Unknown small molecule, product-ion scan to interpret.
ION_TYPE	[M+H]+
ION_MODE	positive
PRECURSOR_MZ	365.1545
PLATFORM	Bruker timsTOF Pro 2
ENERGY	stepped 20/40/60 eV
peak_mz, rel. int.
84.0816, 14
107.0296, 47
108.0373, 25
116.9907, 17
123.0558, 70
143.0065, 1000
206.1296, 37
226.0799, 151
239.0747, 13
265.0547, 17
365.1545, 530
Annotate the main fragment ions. 226.0799 C12H14ClFN+, 206.1296 C11H16N3O+, 143.0065 C7H5ClF+, 123.0558 C6H7N2O+, 107.0296 C7H4F+
Suggest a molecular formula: C18H22ClFN4O
What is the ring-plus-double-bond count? 9
Key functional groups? amide; tertiary amine; benzene ring; piperidine; pyrazole; aryl fluoride; aryl chloride
What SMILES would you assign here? Cc1cc(C(=O)NC2CCCN(Cc3ccc(F)cc3Cl)C2)n(C)n1
